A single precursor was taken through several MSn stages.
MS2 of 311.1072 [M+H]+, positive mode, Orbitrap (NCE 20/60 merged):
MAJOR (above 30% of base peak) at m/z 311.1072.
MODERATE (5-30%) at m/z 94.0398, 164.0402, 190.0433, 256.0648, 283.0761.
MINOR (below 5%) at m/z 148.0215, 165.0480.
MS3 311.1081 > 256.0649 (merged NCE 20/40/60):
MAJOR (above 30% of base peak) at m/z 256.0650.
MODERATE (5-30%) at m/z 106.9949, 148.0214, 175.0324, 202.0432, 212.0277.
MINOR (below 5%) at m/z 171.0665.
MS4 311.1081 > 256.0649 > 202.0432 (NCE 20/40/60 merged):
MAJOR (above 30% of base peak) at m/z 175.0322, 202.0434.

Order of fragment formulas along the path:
C15H15N6S+ -(C3H5N)-> C12H10N5S+ -(C2H2N2)-> C10H8N3S+
formula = C15H14N6S
smiles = CCn1cnc2c(Nc3ccc4sc(C)nc4c3)ncnc21
